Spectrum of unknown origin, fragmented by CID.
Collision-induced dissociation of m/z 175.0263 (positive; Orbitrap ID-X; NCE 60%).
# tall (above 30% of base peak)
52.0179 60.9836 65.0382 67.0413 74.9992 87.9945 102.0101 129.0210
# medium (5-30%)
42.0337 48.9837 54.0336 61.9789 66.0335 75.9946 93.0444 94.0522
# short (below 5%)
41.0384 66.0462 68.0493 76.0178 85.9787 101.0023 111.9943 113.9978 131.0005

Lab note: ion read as [M+H]+, so M = 175.0263 - 1.0073 = 174.0190 Da.
Of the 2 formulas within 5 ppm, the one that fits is C6H7ClN2O2 (-3.3 ppm, RDBE 4).
Interpretation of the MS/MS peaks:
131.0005 C4H4ClN2O+, loss of C2H4O
129.0210 C5H6ClN2+, loss of formic acid (or H2O + CO) (CH2O2)
113.9978 C4H3ClN2+, loss of C2H5O2
111.9943 C5H3ClN+, loss of CH5NO2
94.0522 C5H6N2+, loss of CH2ClO2
93.0444 C5H5N2+, loss of CH3ClO2
85.9787 C3HClN+, loss of C3H7NO2
76.0178 C5H2N+, loss of CH6ClNO2
66.0335 C4H4N+, loss of C2H4ClNO2
Substructure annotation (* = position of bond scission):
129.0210 *Cn1cc(Cl)c(C)n1
113.9978 *n1cc(Cl)c(C)n1
94.0522 *Cn1cc(*)c(C)n1
93.0444 *Cn1cc(*)c(C)n1
Match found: C6H7ClN2O2 / n1(CC(=O)O)cc(Cl)c(C)n1
